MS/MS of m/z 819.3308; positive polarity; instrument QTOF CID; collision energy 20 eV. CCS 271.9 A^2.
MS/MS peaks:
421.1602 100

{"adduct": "[2M+Na]+", "formula": "C19H22N6O4"}
